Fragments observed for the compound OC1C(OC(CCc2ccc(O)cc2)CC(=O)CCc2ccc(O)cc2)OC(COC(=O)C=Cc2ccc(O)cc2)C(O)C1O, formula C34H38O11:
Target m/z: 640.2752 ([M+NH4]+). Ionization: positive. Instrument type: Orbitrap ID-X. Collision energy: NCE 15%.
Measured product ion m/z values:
# +++ (above 30% of base peak)
147.044 [C9H7O2+], 309.098 [C15H17O7+]
# ++ (5-30%)
165.055 [C9H9O3+], 297.149 [C19H21O3+], 315.160 [C19H23O4+]
# + (below 5%)
321.149 [C21H21O3+], 339.160 [C21H23O4+]
